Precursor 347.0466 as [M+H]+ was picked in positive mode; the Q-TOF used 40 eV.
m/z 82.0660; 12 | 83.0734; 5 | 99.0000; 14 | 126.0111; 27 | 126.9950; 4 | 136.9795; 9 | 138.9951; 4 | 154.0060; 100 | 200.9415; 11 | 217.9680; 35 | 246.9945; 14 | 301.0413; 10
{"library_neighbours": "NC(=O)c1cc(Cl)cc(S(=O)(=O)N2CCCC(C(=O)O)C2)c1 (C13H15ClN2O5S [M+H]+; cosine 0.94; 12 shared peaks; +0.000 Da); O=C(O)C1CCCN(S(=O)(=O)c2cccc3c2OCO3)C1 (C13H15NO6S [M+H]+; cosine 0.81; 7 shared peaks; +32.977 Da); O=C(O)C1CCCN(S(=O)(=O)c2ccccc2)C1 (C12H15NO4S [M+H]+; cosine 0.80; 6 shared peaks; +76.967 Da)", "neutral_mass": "346.0390", "candidate_formulas": "C13H15ClN2O5S (+0.9 ppm), C17H12F2N2S2 (-4.8 ppm), C8H8F5N6O2P (+7.7 ppm), C17H15ClN2S2 (+8.1 ppm); 134 CHNOPSFCl formulas within 10 ppm", "formula": "C13H15ClN2O5S", "fragments": "301.0413 C12H14ClN2O3S+; 246.9945 C8H8ClN2O3S+; 217.9680 C7H5ClNO3S+; 200.9415 C7H2ClO3S+; 154.0060 C7H5ClNO+; 136.9795 C7H2ClO+; 126.0111 C6H5ClN+; 82.0660 C5H8N+", "neutral_losses": "CH2O2 (formic acid (or H2O + CO)) to 301.0413", "groups": "carboxylic acid; amide; sulfonamide; benzene ring; piperidine; aryl chloride", "smiles": "NC(=O)c1cc(Cl)cc(S(=O)(=O)N2CCC(C(=O)O)CC2)c1"}
